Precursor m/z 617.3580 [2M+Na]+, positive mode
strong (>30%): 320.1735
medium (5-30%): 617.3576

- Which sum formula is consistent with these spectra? C18H23N3O
- Peak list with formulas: 320.1735 C18H23N3NaO+
- Instrument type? Bruker timsTOF Pro 2
- Which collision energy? 20 eV
- CCS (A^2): 232.2
